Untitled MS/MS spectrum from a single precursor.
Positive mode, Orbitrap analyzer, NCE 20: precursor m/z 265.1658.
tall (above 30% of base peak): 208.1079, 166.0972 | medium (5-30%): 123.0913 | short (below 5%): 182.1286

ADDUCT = [M+H]+
NEUTRAL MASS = 264.1586
PRECURSOR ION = C13H21N4O2+
FRAGMENTS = 208.1079 C10H14N3O2+, 182.1286 C9H16N3O+, 166.0972 C8H12N3O+, 123.0913 C7H11N2+
FORMULA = C13H20N4O2
RDBE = 6
GROUPS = urea, piperidine
SMILES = Cc1nc(CC2CCN(C(=O)NC3CC3)CC2)no1
